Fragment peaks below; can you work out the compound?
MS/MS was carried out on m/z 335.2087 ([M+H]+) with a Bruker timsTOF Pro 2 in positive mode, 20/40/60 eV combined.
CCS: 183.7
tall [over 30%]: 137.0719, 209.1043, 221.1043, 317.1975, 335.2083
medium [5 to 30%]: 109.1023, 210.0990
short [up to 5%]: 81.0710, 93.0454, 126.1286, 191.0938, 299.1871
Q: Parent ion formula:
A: C17H27N4O3+
Q: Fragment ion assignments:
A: 317.1975 C17H25N4O2+; 221.1043 C10H13N4O2+; 209.1043 C9H13N4O2+; 191.0938 C9H11N4O+; 109.1023 C8H13+
Q: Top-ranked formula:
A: C17H26N4O3
Q: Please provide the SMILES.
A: O=C(NCCC1CCCCC1O)c1cc(N2CCOCC2)ncn1
